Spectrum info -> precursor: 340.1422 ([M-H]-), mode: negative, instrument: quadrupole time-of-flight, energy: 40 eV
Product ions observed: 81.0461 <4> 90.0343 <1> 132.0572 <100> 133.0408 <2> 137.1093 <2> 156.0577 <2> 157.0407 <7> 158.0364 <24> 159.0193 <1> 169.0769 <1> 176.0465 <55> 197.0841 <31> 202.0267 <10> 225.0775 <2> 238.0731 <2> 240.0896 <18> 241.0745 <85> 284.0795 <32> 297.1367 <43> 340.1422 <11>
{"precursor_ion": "C17H18N5O3-", "formula": "C17H19N5O3", "rdbe": "11", "smiles": "Cc1cc(C(=O)Nc2cccc(-c3noc(=O)[nH]3)c2)nn1C(C)(C)C"}
